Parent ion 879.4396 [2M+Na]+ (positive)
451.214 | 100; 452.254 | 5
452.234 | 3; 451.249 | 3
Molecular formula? C23H32N4O2S
Q: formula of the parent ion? C46H64N8NaO4S2+
Instrument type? Bruker timsTOF Pro 2
CE: 40 eV
Collision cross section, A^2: 287.7
